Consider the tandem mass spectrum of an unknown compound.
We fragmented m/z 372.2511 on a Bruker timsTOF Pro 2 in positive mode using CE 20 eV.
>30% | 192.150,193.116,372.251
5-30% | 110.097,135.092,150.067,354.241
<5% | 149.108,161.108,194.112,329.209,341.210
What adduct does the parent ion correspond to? [M+H]+
Composition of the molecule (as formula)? C19H29N7O
Which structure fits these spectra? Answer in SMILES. CN(CC1CCCN(C)C1c1cnn(C)c1)C(=O)c1cnc(N(C)C)cn1
